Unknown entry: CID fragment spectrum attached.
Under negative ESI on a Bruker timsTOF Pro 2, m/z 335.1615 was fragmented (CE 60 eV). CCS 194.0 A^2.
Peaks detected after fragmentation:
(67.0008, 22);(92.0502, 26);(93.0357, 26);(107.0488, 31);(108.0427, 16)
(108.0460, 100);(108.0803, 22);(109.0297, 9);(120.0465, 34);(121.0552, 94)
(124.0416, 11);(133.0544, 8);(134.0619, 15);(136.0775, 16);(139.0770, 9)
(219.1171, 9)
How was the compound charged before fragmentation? [M-H]-
Predicted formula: C17H24N2O5
Molecular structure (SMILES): Cc1cc(C2(C(=O)N3CCC(C(=O)O)C(C)C3)CCOCC2)on1
